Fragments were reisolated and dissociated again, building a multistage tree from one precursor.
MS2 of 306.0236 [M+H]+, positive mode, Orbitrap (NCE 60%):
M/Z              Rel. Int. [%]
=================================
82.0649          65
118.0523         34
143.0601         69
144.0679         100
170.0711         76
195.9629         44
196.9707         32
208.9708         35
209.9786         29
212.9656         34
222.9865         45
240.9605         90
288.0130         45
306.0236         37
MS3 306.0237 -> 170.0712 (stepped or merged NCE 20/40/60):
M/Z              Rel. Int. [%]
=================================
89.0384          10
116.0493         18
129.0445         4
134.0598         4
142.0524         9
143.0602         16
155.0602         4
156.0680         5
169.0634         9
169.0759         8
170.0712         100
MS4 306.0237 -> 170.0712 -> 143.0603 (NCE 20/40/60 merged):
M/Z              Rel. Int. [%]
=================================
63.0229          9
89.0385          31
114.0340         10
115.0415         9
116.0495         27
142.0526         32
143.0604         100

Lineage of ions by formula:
C13H13BrN3O+ -(C3H5BrO)-> C10H8N3+ -(CHN)-> C9H7N2+
Proposed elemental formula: C13H12BrN3O
Compound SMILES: C1(=O)c2c(Br)c3ncccc3n2CCN1C1CC1
